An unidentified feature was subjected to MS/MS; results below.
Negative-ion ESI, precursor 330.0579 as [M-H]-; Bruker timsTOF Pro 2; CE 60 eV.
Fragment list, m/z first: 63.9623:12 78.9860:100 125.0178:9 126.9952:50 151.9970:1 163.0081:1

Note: [M-H]- assumed; M = 330.0579 + 1.0073 = 331.0652 Da.
Of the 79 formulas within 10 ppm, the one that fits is C14H18ClNO4S (+2.0 ppm, RDBE 6).
With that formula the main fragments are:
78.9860 CH3O2S-, loss of C13H14ClNO2
63.9623 O2S-, loss of C14H17ClNO2
Each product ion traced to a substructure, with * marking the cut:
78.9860 *CS(*)(=O)=O
Spectrum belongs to 2-(4-chlorobenzenesulfonyl)-N-[1-(oxolan-2-yl)ethyl]acetamide (C14H18ClNO4S); structure given as CC(NC(=O)CS(=O)(=O)c1ccc(Cl)cc1)C1CCCO1.
